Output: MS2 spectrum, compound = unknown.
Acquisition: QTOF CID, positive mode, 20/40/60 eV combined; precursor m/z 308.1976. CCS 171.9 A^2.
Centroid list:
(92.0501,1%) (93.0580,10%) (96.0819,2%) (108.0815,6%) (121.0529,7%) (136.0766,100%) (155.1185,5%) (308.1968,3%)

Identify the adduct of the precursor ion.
[M+H]+
Exact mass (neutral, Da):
307.1896
What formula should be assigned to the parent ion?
C16H26N3O3+
Assignment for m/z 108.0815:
C7H10N+
Neutral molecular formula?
C16H25N3O3
Structure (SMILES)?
N1(C(=O)c2ccn(C)c2CC)CCCC(O)(CC(=O)NC)C1
